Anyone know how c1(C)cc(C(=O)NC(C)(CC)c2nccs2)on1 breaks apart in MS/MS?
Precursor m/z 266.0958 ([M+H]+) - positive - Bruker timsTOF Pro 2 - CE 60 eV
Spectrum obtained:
86.0064	184
98.0064	974
99.0140	1000
110.0064	49
112.0221	262
124.0220	656
125.0297	762
140.0536	298
